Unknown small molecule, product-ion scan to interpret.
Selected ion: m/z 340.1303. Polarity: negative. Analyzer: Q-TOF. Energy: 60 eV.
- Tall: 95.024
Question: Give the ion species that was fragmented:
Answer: [M-H]-
Question: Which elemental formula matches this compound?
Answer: C18H19N3O4
Question: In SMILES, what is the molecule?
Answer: CC1(C)CC1(C(=O)O)C(=O)Nc1cccc(Cn2cccnc2=O)c1
Question: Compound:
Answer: 2,2-dimethyl-1-({3-[(2-oxo-1,2-dihydropyrimidin-1-yl)methyl]phenyl}carbamoyl)cyclopropane-1-carboxylic acid
